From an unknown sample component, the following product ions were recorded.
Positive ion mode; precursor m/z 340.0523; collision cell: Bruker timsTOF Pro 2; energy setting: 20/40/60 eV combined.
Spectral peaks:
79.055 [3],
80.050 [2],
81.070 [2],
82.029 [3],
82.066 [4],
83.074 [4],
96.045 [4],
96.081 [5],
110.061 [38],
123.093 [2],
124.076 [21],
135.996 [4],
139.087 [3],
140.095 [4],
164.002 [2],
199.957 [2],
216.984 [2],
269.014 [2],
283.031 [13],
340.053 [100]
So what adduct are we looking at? [M+H]+. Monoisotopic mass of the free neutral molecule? 339.0444. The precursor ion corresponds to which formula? C14H15ClN3O3S+. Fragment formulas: 283.031 C12H12ClN2O2S+, 140.095 C7H12N2O+, 124.076 C7H10NO+, 110.061 C6H8NO+, 96.081 C6H10N+, 96.045 C5H6NO+, 83.074 C5H9N+, 82.066 C5H8N+. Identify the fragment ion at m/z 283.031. C12H12ClN2O2S+. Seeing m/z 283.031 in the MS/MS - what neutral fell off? C2H3NO. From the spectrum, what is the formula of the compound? C14H14ClN3O3S. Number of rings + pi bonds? 9. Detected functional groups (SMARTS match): lactam, nitrile, sulfonamide, benzene ring, piperidine, aryl chloride. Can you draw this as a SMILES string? c1(Cl)cccc(S(=O)(=O)N2CCCC3C(=O)NCC32)c1C#N.
